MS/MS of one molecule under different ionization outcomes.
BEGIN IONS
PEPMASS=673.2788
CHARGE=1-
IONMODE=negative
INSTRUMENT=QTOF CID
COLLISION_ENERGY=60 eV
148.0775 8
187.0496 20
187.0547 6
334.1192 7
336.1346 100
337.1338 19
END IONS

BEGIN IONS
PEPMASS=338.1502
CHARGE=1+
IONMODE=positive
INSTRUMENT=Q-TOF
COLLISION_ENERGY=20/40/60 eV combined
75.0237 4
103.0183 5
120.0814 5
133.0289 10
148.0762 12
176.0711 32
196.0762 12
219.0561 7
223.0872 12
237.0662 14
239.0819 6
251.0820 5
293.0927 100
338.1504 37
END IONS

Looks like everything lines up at 337.1430 from 673.2788 as [2M-H]-; 337.1429 from 338.1502 as [M+H]+ neutral.
{"formula": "C19H19N3O3", "fragments": "from the [2M-H]- precursor, 336.1346 C19H18N3O3-; 187.0496 C10H7N2O2-; 148.0775 C9H10NO-", "smiles": "CN(C)C(=O)c1cccc(C(=O)Nc2ccc3c(c2)NC(=O)CC3)c1", "name": "N1,N1-dimethyl-N3-(2-oxo-1,2,3,4-tetrahydroquinolin-7-yl)benzene-1,3-dicarboxamide"}
